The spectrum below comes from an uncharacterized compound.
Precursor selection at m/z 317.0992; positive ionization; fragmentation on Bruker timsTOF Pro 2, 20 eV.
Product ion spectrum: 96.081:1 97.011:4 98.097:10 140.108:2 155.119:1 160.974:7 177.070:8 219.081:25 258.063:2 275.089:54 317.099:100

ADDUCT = [M+H]+
NEUTRAL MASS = 316.0915
FRAGMENTS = 275.089 C11H19N2O2S2+; 219.081 C8H15N2O3S+; 177.070 C6H13N2O2S+; 160.974 C5H5O2S2+; 98.097 C6H12N+
NEUTRAL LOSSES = C2H2O (ketene) to 275.089
FORMULA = C13H20N2O3S2
RDBE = 5
SMILES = CC(=O)N1CCC(CNS(=O)(=O)c2ccc(C)s2)CC1
